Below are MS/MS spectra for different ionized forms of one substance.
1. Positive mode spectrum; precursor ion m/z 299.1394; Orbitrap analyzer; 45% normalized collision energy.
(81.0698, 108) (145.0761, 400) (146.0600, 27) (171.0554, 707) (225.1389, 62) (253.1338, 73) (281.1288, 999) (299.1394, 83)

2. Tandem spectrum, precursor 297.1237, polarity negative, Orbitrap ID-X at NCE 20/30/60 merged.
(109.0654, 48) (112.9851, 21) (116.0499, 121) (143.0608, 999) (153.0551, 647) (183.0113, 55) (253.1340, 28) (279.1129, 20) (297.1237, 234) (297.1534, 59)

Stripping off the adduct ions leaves 298.1321 from 299.1394 as [M+H]+, 298.1310 from 297.1237 as [M-H]-.
{"formula": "C17H18N2O3", "fragments": "from the [M-H]- precursor, 153.0551 C8H9O3-; 143.0608 C9H7N2-; 109.0654 C7H9O-", "smiles": "OC(=O)C1CCCCC1C(=O)Nc1cnc2ccccc2c1"}
